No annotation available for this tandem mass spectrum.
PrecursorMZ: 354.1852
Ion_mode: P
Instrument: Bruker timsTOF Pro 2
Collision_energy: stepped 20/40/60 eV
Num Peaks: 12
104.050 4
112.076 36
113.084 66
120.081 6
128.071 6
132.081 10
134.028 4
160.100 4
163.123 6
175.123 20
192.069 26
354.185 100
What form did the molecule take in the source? [M+H]+. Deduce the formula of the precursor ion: C17H28N3O3S+. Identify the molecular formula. C17H27N3O3S. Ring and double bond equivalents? 6. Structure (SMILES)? CC(CN1CCN(c2ccccc2)CC1)NC(=O)C(C)S(C)(=O)=O. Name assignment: 2-methanesulfonyl-N-[1-(4-phenylpiperazin-1-yl)propan-2-yl]propanamide.
